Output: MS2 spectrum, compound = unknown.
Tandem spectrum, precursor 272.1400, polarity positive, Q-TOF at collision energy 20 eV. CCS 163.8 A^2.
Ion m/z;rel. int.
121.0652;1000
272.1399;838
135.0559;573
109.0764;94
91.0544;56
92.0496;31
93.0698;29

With [M+H]+ as the ion type, we get M = 272.1400 - 1.0073 = 271.1327.
18 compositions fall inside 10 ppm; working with C15H17N3O2 (+2.4 ppm; RDBE 9).
Explained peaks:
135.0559 C7H7N2O+, loss of C8H11NO
121.0652 C8H9O+, loss of C7H9N3O
109.0764 C6H9N2+, loss of C9H9NO2
92.0496 C6H6N+, loss of C9H12N2O2
91.0544 C7H7+, loss of C8H11N3O2; benzyl/tropylium
Explained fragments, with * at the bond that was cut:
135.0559 *C(=O)NCc1cccnc1
121.0652 *Cc1ccccc1OC
109.0764 *NCc1cccnc1
92.0496 *Cc1cccnc1
Output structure COc1ccccc1CNC(=O)NCc1cccnc1, formula C15H17N3O2.
